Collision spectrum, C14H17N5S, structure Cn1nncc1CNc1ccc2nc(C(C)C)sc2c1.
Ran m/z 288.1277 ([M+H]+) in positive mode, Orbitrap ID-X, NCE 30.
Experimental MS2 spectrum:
193.0792,100 "C10H13N2S+"
260.1214,33
205.0794,25 "C11H13N2S+"
192.0714,24 "C10H12N2S+"
84.0555,23 "C3H6N3+"
288.1278,17 "C14H18N5S+"
178.0558,16 "C9H10N2S+"
68.0494,15
245.0980,15
218.0747,12
151.0323,11 "C7H7N2S+"
229.0795,10
